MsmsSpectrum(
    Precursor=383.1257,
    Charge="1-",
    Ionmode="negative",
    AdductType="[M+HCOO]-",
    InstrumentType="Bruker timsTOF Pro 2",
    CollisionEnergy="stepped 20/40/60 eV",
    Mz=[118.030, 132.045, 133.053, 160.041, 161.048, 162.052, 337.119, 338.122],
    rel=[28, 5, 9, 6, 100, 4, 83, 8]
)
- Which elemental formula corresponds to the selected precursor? C20H19N2O6-
- Interpreted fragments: 337.119 C19H17N2O4-; 161.048 C9H7NO2-; 160.041 C9H6NO2-; 133.053 C8H7NO-; 118.030 C7H4NO-
- Which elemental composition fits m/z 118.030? C7H4NO-
- What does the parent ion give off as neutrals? CH2O2 (formic acid from the adduct) to 337.119
- Predicted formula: C19H18N2O4
- In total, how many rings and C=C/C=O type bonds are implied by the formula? 12
- Structural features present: lactam, alcohol, nitrile, benzene ring
- Inferred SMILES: N#Cc1ccc(OCC(O)COc2ccc3c(c2)CCC(=O)N3)cc1
